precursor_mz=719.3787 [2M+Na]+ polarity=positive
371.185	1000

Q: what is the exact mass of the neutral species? 348.1950
Chemical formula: C21H24N4O
Fragmentation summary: 371.185 C21H24N4NaO+
Instrument: Bruker timsTOF Pro 2
CE: 40 eV
Collision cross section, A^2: 277.6
